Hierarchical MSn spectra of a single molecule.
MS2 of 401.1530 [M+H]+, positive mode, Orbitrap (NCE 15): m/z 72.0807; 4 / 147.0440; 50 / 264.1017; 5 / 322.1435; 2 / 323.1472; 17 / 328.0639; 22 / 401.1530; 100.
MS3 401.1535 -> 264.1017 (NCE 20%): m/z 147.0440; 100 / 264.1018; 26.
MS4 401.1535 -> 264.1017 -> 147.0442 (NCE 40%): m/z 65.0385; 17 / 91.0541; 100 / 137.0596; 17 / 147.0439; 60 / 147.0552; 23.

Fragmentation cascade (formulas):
C21H25N2O4S+ -(C4H11NO2S)-> C17H14NO2+ -(C8H7N)-> C9H7O2+
formula	C21H24N2O4S
smiles	CCN(CC)S(=O)(=O)c1ccc2c(c1)CCN2C(=O)c1ccc2c(c1)CCO2
